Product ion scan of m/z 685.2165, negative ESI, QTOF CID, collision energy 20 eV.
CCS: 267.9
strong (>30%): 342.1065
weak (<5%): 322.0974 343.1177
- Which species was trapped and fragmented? [2M-H]-
- Identify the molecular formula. C18H15F2N3O2
